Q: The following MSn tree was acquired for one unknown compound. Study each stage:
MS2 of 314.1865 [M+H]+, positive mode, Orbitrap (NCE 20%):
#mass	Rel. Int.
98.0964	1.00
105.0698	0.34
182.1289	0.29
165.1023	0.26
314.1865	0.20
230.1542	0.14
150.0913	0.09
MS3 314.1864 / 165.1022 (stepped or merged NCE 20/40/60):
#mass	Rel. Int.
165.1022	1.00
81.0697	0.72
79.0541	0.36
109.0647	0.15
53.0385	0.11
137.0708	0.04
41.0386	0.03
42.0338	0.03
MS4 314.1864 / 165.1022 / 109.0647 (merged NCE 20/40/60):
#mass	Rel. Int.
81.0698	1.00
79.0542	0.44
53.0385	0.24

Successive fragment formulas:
C18H24N3O2+, minus C9H11NO gives C9H13N2O+, minus C2H4N2 gives C7H9O+
Formula:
C18H23N3O2
Structure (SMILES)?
Cc1noc(C2(NC(=O)Cc3ccccc3C)CCCCC2)n1
